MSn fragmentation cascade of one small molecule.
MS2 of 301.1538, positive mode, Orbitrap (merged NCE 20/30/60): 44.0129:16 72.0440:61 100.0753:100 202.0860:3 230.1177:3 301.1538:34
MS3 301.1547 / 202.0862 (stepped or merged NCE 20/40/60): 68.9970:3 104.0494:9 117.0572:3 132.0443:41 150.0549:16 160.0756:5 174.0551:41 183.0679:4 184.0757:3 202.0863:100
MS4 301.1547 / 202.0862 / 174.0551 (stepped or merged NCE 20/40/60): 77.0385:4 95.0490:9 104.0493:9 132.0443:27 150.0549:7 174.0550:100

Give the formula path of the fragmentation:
C17H21N2O3+, minus C5H9NO gives C12H12NO2+, minus C2H4 gives C10H8NO2+
Precursor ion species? [M+H]+. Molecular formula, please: C17H20N2O3. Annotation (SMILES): CCN(CC)C(=O)Oc1cc(=O)n2c3c(cccc13)CCC2.
